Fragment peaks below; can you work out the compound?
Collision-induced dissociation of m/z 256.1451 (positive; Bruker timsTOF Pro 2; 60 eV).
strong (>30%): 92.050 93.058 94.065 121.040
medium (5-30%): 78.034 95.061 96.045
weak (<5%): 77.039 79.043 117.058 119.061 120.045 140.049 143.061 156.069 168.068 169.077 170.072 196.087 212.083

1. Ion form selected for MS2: [M+H]+
2. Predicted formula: C15H17N3O
3. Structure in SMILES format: Cc1cncc(C(=O)N(c2cccnc2)C(C)C)c1
